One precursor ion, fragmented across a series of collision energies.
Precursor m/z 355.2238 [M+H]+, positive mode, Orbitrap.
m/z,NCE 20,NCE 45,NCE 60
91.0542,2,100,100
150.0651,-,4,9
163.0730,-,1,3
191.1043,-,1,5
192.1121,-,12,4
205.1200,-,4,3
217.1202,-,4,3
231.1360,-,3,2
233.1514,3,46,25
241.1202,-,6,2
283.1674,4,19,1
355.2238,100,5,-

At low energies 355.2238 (C19H27N6O+) dominates the spectrum; 91.0542 (C7H7+) does so at high energies.
Fragments	283.1674 C15H19N6+; 233.1514 C11H17N6+; 91.0542 C7H7+
Formula	C19H26N6O
Name	Ca2+ channel agonist 1
Smiles	CCCn1cnc2c(NCc3ccccc3)nc(NC(CC)CO)nc21
